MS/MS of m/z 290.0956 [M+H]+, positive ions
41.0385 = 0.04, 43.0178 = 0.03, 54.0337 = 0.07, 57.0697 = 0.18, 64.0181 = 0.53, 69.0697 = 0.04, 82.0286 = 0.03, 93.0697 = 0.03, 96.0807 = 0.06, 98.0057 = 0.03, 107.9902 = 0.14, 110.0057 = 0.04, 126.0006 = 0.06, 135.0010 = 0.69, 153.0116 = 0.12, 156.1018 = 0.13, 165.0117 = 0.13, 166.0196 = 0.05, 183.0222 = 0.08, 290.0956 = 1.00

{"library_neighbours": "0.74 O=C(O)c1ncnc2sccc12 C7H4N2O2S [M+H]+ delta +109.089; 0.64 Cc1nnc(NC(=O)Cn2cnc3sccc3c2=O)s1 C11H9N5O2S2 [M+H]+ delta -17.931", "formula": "C14H15N3O2S", "fragments": "165.0117 C7H5N2OS+, 153.0116 C6H5N2OS+, 135.0010 C6H3N2S+, 64.0181 C4H2N+, 57.0697 C4H9+", "diagnostic_ions": "57.0697 = butyl cation", "smiles": "CC(C)(C)c1cc(Cn2cnc3sccc3c2=O)no1", "instrument": "Orbitrap ID-X, MSn scans merged into one pseudo-MS2", "collision_energy": "merged NCE 20/40/45/60"}
